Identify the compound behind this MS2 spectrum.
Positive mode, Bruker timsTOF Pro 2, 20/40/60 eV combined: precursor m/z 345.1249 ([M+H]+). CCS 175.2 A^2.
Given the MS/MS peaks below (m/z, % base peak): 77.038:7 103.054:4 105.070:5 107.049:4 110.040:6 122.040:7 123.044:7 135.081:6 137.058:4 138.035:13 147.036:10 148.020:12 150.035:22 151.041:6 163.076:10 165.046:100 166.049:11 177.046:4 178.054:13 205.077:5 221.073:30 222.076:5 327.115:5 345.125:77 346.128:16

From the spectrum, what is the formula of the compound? C18H17FN2O4. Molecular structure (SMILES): COc1ccc(OCC(O)Cn2cnc3cc(F)ccc3c2=O)cc1.
